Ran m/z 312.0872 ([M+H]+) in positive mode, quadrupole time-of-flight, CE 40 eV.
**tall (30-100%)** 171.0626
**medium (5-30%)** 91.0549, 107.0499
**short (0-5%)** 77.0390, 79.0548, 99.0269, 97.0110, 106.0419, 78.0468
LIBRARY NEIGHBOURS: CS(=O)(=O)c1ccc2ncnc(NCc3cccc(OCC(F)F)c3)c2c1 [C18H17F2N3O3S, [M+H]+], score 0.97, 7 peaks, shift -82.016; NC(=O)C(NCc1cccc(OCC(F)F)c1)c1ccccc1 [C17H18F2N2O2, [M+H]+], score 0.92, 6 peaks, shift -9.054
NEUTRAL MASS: 311.0792
FORMULA: C15H15F2NO2S
FRAGMENTS: 171.0626 C9H9F2O+
GROUPS: amide, benzene ring, thiophene
SMILES: O=C(Cc1cccs1)NCc1cccc(OCC(F)F)c1
